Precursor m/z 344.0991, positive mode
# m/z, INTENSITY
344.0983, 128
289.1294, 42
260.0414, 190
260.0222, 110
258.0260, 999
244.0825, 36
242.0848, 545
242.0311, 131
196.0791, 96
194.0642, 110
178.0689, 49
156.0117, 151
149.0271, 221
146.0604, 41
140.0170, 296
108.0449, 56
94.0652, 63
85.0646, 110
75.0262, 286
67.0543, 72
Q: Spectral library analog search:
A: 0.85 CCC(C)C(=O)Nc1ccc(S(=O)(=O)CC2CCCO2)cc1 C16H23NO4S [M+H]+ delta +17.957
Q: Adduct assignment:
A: [M+H]+
Q: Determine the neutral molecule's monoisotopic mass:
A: 343.0912
Q: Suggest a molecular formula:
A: C15H21NO4S2
Q: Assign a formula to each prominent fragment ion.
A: 258.0260 C10H12NO3S2+, 242.0848 C11H16NO3S+, 149.0271 C5H9O3S+, 140.0170 C6H6NOS+, 75.0262 C3H7S+
Q: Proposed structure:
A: CSC(C)C(=O)Nc1ccc(S(=O)(=O)CC2CCCO2)cc1
Q: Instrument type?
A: Bruker timsTOF Pro 2
Q: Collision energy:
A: 20 eV
Q: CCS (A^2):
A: 184.5
